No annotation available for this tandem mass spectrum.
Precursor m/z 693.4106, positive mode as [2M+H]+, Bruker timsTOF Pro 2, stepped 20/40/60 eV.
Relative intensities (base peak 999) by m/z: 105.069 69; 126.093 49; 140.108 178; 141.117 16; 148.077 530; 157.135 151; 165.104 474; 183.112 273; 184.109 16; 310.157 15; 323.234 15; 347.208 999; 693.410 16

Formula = C18H26N4O3
Rdbe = 8
Name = 4-[({[4-(carbamoylmethyl)phenyl]methyl}carbamoyl)amino]-N-methylcyclohexane-1-carboxamide
Smiles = CNC(=O)C1CCC(NC(=O)NCc2ccc(CC(N)=O)cc2)CC1
